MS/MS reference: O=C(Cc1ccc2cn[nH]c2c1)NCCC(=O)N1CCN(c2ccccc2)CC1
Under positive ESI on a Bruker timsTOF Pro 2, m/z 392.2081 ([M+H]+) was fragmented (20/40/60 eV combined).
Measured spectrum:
120.081 | 24; 131.061 | 57; 159.056 | 80; 163.123 | 100; 217.134 | 22; 230.093 | 40; 392.209 | 35
Ion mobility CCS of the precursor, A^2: 195.9
